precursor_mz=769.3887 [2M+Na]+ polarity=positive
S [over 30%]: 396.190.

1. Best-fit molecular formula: C20H27N3O4
2. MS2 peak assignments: 396.190 C20H27N3NaO4+
3. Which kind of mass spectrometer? Bruker timsTOF Pro 2
4. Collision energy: 60 eV
5. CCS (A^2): 277.5
